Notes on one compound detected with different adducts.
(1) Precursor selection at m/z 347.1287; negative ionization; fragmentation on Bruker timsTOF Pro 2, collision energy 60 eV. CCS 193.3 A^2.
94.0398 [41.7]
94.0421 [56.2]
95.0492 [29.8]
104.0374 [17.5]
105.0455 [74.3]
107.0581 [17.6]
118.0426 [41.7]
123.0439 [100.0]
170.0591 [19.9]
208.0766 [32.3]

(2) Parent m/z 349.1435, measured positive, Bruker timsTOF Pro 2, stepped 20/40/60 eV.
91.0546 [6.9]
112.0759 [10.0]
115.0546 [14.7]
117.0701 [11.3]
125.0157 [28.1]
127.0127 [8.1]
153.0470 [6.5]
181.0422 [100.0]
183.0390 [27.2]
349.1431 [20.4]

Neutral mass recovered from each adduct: 348.1360 from 347.1287 as [M-H]-; 348.1362 from 349.1435 as [M+H]+.
What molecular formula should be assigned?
C17H21ClN4O2
Main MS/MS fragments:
from the [M+H]+ precursor, 181.0422 C10H10ClO+, 125.0157 C7H6Cl+, 117.0701 C9H9+, 115.0546 C9H7+, 112.0759 C6H10NO+
Structure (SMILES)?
COC1CN(C(=O)c2ccc(C(C)C)c(Cl)c2)CC1c1c[nH]nn1
Give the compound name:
4-[(3S,4S)-1-[3-chloro-4-(propan-2-yl)benzoyl]-4-methoxypyrrolidin-3-yl]-1H-1,2,3-triazole
